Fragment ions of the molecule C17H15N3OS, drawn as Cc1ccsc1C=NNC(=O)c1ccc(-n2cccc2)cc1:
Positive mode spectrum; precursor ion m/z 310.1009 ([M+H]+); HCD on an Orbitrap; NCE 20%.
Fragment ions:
strong (>30%): 310.1011 [C17H16N3OS+] 170.0601 [C11H8NO+] 124.0214 [C6H6NS+]
medium (5-30%): 80.0494 185.0710 [C11H9N2O+] 144.0808 [C10H10N+] 212.0820 [C12H10N3O+] 187.0866 [C11H11N2O+]
weak (<5%): 169.0761 [C11H9N2+] 167.0273 [C7H7N2OS+]
